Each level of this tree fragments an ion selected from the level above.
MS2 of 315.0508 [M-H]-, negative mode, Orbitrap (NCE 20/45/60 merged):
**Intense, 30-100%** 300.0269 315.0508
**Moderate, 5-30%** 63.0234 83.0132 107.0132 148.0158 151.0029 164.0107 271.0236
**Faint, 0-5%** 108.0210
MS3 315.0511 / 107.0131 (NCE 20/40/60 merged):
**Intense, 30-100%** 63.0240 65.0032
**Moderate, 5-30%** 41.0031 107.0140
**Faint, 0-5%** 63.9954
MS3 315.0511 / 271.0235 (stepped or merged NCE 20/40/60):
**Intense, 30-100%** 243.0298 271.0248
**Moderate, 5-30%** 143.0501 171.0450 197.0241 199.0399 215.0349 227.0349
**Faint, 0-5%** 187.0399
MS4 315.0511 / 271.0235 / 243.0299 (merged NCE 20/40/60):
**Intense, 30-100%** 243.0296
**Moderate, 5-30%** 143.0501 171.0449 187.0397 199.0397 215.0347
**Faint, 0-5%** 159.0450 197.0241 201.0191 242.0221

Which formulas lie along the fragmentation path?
C16H11O7-, minus C10H8O5 gives C6H3O2-
C16H11O7-, minus C2H4O gives C14H7O6-, minus CO gives C13H7O5-
Give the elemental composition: C16H12O7. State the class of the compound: Phenylpropanoids and polyketides / Flavonoids. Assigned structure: COc1ccc(-c2oc3cc(O)cc(O)c3c(=O)c2O)cc1O. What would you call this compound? Tamarixetin. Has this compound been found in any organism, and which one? Ginkgo biloba, Chromolaena odorata, Tamarix senegalensis, Tamarix nilotica and others.
